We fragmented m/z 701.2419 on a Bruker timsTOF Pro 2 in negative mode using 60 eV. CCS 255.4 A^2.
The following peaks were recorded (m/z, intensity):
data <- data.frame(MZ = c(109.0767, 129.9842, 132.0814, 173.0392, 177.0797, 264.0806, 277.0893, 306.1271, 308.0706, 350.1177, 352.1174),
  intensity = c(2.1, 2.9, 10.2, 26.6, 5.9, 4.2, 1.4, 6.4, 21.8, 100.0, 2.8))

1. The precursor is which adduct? [2M-H]-
2. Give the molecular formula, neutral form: C16H21N3O4S
3. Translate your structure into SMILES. OC(=O)C(C)Cc1ccc(NS(=O)(=O)c2cn(C(C)C)cn2)cc1
